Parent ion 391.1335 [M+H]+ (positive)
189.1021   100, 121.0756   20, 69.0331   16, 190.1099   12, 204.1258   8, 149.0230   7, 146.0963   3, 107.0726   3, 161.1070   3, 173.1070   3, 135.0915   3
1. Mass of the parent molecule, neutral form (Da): 390.1249
2. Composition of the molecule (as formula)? C19H22N2O5S
3. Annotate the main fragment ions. 190.1099 C11H14N2O+; 189.1021 C11H13N2O+; 161.1070 C10H13N2+; 146.0963 C10H12N+; 121.0756 C7H9N2+; 107.0726 C7H9N+; 69.0331 C4H5O+
4. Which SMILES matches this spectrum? N1(c2ccc(NS(=O)(=O)c3ccc(OC)c(OC)c3)cc2C)CCCC1=O
5. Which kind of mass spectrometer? Orbitrap ID-X
6. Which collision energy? NCE 45
